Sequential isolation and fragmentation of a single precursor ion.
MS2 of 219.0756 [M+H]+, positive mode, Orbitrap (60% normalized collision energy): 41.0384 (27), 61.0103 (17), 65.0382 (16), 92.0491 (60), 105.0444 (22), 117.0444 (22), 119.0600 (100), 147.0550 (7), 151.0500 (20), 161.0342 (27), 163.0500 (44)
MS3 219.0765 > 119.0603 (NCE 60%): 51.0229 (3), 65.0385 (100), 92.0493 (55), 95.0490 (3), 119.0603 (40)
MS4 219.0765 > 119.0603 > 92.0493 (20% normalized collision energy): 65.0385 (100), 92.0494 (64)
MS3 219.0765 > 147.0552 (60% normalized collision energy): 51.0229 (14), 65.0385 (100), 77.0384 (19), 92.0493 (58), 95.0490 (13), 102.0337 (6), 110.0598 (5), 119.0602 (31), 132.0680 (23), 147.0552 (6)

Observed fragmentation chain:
C11H11N2O3+ -(C4H4O3)-> C7H7N2+ -(CHN)-> C6H6N+
C11H11N2O3+ -(C3H4O2)-> C8H7N2O+
Suggest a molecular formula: C11H10N2O3. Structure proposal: O=C(O)c1ccc2[nH]c(=O)n(C3CC3)c2c1.
